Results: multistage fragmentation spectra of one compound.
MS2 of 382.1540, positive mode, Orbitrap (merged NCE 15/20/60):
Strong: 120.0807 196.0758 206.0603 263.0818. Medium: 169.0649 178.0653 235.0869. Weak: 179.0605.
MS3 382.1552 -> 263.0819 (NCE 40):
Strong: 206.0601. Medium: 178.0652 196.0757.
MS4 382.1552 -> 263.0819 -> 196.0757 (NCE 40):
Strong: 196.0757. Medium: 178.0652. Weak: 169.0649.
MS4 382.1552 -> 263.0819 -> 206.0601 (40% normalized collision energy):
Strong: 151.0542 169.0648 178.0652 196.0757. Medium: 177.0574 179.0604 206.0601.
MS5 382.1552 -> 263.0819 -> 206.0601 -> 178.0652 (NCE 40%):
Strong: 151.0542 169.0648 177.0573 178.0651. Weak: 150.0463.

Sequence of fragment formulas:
C24H20N3O2+ -(C8H9N)-> C16H11N2O2+ -(C3HNO)-> C13H10NO+
C24H20N3O2+ -(C8H9N)-> C16H11N2O2+ -(C2H3NO)-> C14H8NO+ -(CO)-> C13H8N+
1. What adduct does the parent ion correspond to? [M+H]+
2. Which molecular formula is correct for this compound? C24H19N3O2
3. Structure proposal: N#Cc1ccccc1-c1ccccc1C(=O)NCC(=O)N1CCc2ccccc21
